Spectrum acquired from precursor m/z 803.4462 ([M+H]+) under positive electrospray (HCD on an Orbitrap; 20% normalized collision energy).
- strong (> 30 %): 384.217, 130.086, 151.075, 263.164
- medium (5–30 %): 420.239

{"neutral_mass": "802.4404", "formula": "C46H62N2O10", "groups": "ester, amide, methoxy, tertiary amine, benzene ring, piperidine, morpholine", "name": "SAFit2", "smiles": "C(C(=O)N1CCCCC1C(=O)OC(CCc1ccc(OC)c(OC)c1)c1cccc(OCCN2CCOCC2)c1)(c1cc(OC)c(OC)c(OC)c1)C1CCCCC1"}
